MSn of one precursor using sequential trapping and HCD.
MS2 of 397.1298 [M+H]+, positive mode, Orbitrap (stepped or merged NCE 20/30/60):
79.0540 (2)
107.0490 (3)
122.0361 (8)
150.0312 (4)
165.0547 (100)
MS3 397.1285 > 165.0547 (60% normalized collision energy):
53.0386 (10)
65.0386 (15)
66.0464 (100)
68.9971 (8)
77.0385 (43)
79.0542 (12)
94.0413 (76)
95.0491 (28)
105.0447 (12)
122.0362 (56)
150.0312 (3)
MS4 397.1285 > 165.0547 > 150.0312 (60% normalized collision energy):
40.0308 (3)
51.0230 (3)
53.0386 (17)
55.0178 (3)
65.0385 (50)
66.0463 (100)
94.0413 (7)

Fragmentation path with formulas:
C22H21O7+ -(C13H12O4)-> C9H9O3+ -(CH3)-> C8H6O3+
Which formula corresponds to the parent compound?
C22H20O7
Which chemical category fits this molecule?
Organoheterocyclic compounds > Azaphilones
Biosynthetic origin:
Polyketides / Chromanes / Azaphilones
Annotation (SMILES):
CC=CC1=CC2=CC(=O)C(C)(OC(=O)c3c(C)cc(O)cc3OC)C(=O)C2=CO1
Record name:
[7-methyl-6,8-dioxo-3-[(E)-prop-1-enyl]isochromen-7-yl] 4-hydroxy-2-methoxy-6-methylbenzoate
Where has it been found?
Talaromyces radicus, Aspergillus falconensis
